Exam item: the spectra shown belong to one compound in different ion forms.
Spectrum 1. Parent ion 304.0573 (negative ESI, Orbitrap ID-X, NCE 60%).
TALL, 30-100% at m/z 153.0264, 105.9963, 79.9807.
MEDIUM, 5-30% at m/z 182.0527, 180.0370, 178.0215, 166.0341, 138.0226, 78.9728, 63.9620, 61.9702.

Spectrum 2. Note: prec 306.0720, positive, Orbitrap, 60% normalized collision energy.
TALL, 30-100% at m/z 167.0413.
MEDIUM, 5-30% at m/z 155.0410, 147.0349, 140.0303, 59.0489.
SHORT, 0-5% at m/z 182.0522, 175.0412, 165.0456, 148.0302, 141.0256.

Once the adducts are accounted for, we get 305.0646 from 304.0573 as [M-H]-, 305.0647 from 306.0720 as [M+H]+.
formula: C11H13F2N3O3S
fragments: from the [M+H]+ precursor, 167.0413 C8H5F2N2+, 155.0410 C7H5F2N2+, 147.0349 C8H4FN2+, 59.0489 C3H7O+
smiles: COCCS(=O)(=O)NCc1nc2c(F)c(F)ccc2[nH]1
